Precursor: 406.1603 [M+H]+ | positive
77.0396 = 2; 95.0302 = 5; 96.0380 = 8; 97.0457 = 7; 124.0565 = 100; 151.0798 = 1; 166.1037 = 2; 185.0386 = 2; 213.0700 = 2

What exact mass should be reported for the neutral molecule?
405.1522
Proposed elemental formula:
C20H24FN3O3S
Product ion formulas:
124.0565 C7H7FN+; 97.0457 C6H6F+; 95.0302 C6H4F+
If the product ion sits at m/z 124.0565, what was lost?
C13H18N2O3S
Annotated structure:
O=S(N)(=O)c1ccc2c(c1)CC(C)N2C(=O)CN(c1ccc(F)cc1)C(C)C
Instrument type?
Bruker timsTOF Pro 2
Which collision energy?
60 eV
CCS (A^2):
203.6
